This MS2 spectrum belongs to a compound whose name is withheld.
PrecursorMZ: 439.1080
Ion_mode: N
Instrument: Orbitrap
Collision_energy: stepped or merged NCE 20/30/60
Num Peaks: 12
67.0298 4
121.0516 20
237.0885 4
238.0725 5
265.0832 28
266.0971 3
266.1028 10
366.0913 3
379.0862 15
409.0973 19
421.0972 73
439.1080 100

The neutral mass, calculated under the [M-H]- assumption, is 439.1080 + 1.0073 = 440.1153 Da.
formula_candidates=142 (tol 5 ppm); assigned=C21H18ClFN6O2; error=-2.5 ppm; rdbe=15
Consistent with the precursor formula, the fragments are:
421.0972 C21H15ClFN6O-, loss of water (H2O)
409.0973 C20H15ClFN6O-, loss of formaldehyde (CH2O)
379.0862 C19H13ClFN6-, loss of C2H4O2
266.1028 C14H12N5O-, loss of C7H5ClFNO
265.0832 C13H9N6O-, loss of C8H8ClFO
238.0725 C12H8N5O-, loss of C9H9ClFNO
237.0885 C12H9N6-, loss of C9H8ClFO2
67.0298 C3H3N2-, loss of C18H14ClFN4O2
Assigned: Ravoxertinib / C21H18ClFN6O2 / Cn1nccc1Nc1nccc(-c2ccn(C(CO)c3ccc(Cl)c(F)c3)c(=O)c2)n1
